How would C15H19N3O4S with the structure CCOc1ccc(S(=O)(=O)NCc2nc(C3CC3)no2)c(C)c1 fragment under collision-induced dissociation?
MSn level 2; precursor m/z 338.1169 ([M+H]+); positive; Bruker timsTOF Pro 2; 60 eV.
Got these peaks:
Product m/z	INTENSITY	ion
77.039	999	C6H5+
79.055	299	C6H7+
91.055	69	C7H7+
106.043	26
107.049	950	C7H7O+
123.044	123
CCS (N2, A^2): 181.3
